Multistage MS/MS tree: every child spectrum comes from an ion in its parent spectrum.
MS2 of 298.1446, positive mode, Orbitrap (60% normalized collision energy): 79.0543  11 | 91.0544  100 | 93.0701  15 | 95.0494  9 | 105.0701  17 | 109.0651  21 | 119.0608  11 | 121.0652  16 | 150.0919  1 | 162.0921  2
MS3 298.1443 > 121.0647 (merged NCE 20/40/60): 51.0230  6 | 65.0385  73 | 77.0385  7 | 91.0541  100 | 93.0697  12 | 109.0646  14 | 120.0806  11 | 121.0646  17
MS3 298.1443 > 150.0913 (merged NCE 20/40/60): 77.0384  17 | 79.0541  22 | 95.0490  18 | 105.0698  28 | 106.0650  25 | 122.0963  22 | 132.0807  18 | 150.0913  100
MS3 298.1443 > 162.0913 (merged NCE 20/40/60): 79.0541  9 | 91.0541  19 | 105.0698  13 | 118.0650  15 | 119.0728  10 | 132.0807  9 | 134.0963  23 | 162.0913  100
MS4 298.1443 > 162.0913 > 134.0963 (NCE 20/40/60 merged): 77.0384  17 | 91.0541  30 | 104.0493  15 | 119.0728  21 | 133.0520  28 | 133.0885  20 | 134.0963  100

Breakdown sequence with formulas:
C18H20NO3+ -(C10H11NO2)-> C8H9O+
C18H20NO3+ -(C9H8O2)-> C9H12NO+
C18H20NO3+ -(C8H8O2)-> C10H12NO+ -(CO)-> C9H12N+
1. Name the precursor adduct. [M+H-H2O]+
2. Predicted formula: C18H21NO4
3. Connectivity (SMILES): Cc1ccccc1OCC(=O)NCC(O)(c1ccco1)C1CC1
